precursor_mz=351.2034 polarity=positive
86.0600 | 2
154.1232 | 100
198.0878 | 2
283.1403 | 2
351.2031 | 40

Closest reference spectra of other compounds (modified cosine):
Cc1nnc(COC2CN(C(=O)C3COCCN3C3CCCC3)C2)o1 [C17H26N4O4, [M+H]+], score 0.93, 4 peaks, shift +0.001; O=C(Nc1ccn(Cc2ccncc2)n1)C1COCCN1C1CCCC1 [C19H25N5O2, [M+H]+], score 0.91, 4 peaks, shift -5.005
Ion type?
[M+H]+
Monoisotopic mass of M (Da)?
350.1954
Which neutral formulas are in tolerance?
C14H27FN4O5 (-1.2 ppm), C17H26N4O4 (+2.1 ppm), C8H25F3N10S (+7.1 ppm); 34 CHNOPSFCl formulas within 10 ppm
Molecular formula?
C17H26N4O4
Structure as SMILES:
Cc1noc(COC2CN(C(=O)C3COCCN3C3CCCC3)C2)n1
State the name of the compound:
4-cyclopentyl-3-{3-[(3-methyl-1,2,4-oxadiazol-5-yl)methoxy]azetidine-1-carbonyl}morpholine
Instrument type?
Bruker timsTOF Pro 2
Which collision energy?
20 eV
CCS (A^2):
182.8
